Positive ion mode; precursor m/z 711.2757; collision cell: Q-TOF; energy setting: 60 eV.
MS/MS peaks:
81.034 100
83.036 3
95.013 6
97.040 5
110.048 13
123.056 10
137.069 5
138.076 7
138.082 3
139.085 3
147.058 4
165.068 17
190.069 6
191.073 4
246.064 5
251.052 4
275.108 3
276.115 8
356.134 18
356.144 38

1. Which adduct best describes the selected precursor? [2M+H]+
2. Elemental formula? C19H18FN3O3
3. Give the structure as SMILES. CCCn1nc(C(=O)N(Cc2ccco2)c2ccccc2F)ccc1=O
